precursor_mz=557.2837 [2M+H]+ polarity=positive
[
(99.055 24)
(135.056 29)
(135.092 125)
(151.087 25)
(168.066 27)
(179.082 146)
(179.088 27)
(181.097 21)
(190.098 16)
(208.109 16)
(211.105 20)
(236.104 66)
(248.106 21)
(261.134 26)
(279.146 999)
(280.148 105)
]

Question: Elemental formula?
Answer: C13H18N4O3
Question: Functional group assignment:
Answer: amide; lactam; pyrazole
Question: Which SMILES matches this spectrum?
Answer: CN1CN(C(=O)C2CCCOC2c2cn[nH]c2)CC1=O
Question: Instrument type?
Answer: Bruker timsTOF Pro 2
Question: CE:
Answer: 40 eV
Question: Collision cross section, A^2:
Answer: 229.8
